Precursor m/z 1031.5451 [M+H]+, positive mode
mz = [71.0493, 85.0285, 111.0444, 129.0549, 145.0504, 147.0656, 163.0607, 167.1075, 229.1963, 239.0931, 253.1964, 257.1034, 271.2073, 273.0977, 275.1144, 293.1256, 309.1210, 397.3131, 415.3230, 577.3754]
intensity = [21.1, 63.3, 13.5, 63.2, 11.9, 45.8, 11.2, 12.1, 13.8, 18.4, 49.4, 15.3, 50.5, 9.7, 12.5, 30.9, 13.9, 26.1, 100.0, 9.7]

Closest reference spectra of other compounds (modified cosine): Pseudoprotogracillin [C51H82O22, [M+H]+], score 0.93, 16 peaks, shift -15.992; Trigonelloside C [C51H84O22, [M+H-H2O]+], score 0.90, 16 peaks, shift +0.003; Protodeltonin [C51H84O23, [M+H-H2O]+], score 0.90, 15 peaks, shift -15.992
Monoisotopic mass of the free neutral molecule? 1030.5349
Formula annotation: C51H82O21
What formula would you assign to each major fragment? 577.3754 C33H53O8+; 163.0607 C6H11O5+; 147.0656 C6H11O4+; 145.0504 C6H9O4+; 129.0549 C6H9O3+; 111.0444 C6H7O2+; 85.0285 C4H5O2+; 71.0493 C4H7O+
Class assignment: Steroids and steroid derivatives / Steroidal glycosides
Putative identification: Pseudoprotodioscin
2D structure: CC1=C(CCC(C)COC2OC(CO)C(O)C(O)C2O)OC2CC3C4CC=C5CC(OC6OC(CO)C(OC7OC(C)C(O)C(O)C7O)C(O)C6OC6OC(C)C(O)C(O)C6O)CCC5(C)C4CCC3(C)C12
Anyone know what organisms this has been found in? Smilax china, Dioscorea panthaica and 9 more
Which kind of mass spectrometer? Orbitrap ID-X
CE: NCE 20
